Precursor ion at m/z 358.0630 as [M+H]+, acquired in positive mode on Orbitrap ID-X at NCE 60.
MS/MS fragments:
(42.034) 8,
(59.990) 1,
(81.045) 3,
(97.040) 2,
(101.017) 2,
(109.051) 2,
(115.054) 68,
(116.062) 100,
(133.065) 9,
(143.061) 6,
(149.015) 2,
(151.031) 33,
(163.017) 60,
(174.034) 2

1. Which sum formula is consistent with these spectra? C14H16ClN3O4S
2. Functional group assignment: carboxylic acid; sulfonamide; benzene ring; imidazole; aryl chloride
3. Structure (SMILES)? Cn1cnc(S(=O)(=O)NCC(Cc2ccccc2Cl)C(=O)O)c1
